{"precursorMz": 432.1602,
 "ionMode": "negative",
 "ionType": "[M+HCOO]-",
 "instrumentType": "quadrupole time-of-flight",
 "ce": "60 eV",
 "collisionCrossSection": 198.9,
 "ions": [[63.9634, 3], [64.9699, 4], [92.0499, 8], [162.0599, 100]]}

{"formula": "C20H25N3O3S", "fragments": "162.0599 C6H12NO2S-, 92.0499 C6H6N-, 64.9699 HO2S-", "smiles": "O=C(NCCc1ccccn1)c1cccc(S(=O)(=O)N2CCCCCC2)c1"}
